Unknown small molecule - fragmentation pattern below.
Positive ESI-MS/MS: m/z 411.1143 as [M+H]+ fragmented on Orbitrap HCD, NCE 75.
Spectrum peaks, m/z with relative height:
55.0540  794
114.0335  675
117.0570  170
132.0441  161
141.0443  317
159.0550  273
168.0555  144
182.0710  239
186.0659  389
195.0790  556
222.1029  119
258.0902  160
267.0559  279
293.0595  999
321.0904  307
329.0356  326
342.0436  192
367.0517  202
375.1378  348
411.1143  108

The [M+H]+ assignment implies a neutral mass of 411.1143 - 1.0073 = 410.1070 Da.
We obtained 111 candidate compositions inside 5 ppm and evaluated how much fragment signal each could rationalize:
C17H17ClF2N6O2 +0.2 ppm, 93%
C19H23ClN2O4S +0.8 ppm, 98%
C22H20Cl2N4 +1.3 ppm, 100%
Tie-break: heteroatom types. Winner C22H20Cl2N4 (+1.3 ppm, RDBE 14); runner-up C19H23ClN2O4S needs more element kinds.
Here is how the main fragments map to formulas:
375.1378 C22H20ClN4+, loss of hydrogen chloride (ClH)
329.0356 C16H11Cl2N4+, loss of C6H10
293.0595 C16H10ClN4+, loss of C6H11Cl
195.0790 C12H9N3+, loss of C10H12Cl2N
55.0540 C4H7+, loss of C18H14Cl2N4
Bond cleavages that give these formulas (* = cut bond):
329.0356 *c1nc2c([nH]1)c(Nc1ccc(Cl)c(Cl)c1)nc1ccccc12
Compound: Clc1ccc(Nc2nc3ccccc3c3nc(C4CCCCC4)[nH]c23)cc1Cl; Formula: C22H20Cl2N4
Name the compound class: Organoheterocyclic compounds > Quinolines and derivatives > Imidazoquinolines
